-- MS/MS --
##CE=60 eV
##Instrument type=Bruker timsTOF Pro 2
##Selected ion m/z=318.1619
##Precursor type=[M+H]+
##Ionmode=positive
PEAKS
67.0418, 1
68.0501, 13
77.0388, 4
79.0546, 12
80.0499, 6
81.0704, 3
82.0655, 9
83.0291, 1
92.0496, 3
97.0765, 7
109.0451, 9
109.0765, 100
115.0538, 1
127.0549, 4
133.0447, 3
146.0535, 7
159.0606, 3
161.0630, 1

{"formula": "C17H20FN3O2", "groups": "amide, alcohol, benzene ring, pyrrolidine, pyrazole, aryl fluoride", "smiles": "Cc1cc(C)n(CC(=O)N2CC(O)CC2c2cccc(F)c2)n1"}
